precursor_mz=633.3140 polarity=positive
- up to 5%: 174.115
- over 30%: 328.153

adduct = [2M+Na]+
neutral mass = 305.1627
formula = C17H23NO4
instrument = Bruker timsTOF Pro 2
collision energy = 20/40/60 eV combined
ccs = 247.9
